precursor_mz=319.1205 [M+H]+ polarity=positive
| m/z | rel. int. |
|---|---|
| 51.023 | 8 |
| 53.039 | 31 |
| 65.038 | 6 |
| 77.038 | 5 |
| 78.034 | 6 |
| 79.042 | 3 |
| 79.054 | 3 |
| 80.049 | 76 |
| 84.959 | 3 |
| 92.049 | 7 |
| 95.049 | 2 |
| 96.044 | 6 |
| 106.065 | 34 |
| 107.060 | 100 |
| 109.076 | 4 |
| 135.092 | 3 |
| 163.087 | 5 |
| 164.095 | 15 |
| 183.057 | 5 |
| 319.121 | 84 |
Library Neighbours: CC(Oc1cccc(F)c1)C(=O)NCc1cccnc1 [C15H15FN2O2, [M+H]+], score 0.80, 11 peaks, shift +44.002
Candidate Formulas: C17H19ClN2O2 (-0.9 ppm), C13H17F3N4S (+2.0 ppm), C9H16FN8O2P (+4.5 ppm); 27 CHNOPSFCl formulas within 5 ppm
Formula: C17H19ClN2O2
Fragments: 164.095 C9H12N2O+, 107.060 C6H7N2+, 92.049 C6H6N+, 80.049 C5H6N+, 78.034 C5H4N+
Groups: amide, benzene ring, pyridine, aryl chloride
Smiles: Cc1cc(OC(C)C(=O)NCc2cccnc2)cc(C)c1Cl
Instrument: Orbitrap ID-X, MSn scans merged into one pseudo-MS2
Collision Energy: NCE 20/40/45/60 merged
